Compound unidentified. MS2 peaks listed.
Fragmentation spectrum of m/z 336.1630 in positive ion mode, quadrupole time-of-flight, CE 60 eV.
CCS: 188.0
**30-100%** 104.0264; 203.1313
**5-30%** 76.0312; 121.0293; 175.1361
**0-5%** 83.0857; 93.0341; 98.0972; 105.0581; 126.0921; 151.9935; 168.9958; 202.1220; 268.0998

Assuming [M+H]+, what neutral mass results? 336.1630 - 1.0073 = 335.1557 Da.
formula_candidates=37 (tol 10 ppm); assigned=C18H25NO3S; error=+0.6 ppm; rdbe=7
Observed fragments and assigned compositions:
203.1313 C13H17NO+, loss of C5H9O2S
175.1361 C12H17N+, loss of C6H9O3S
168.9958 C7H5O3S+, loss of C11H21N
104.0264 C7H4O+, loss of C11H22NO2S
98.0972 C6H12N+, loss of C12H14O3S
93.0341 C6H5O+, loss of C12H21NO2S
76.0312 C6H4+, loss of C12H22NO3S
The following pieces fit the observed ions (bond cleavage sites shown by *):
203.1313 *c1ccc(C(=O)N2CCC(C)CC2)cc1
168.9958 *C(=O)c1ccc(S(*)(=O)=O)cc1
104.0264 *C(=O)c1ccc(*)cc1
98.0972 *N1CCC(C)CC1
Compound: CC1CCN(C(=O)c2ccc(S(=O)(=O)C3CCCC3)cc2)CC1; Formula: C18H25NO3S
